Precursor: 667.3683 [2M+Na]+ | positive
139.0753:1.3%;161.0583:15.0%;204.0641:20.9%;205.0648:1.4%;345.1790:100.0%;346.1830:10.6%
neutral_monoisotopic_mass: 322.1893. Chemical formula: C17H26N2O4. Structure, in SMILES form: N(C(=O)N1CCCOC2CCCC21)C(COC)c1ccc(C)o1. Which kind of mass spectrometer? Bruker timsTOF Pro 2. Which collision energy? 60 eV. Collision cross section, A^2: 262.2.
